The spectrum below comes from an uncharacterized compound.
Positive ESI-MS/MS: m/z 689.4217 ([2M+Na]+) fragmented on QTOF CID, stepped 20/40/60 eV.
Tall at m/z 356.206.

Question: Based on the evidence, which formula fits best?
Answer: C17H27N5O2
Question: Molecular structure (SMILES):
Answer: COC1CC(C(=O)N2CCC(N(C)c3cccnn3)CC2)N(C)C1
Question: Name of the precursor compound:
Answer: N-{1-[(2S,4S)-4-methoxy-1-methylpyrrolidine-2-carbonyl]piperidin-4-yl}-N-methylpyridazin-3-amine
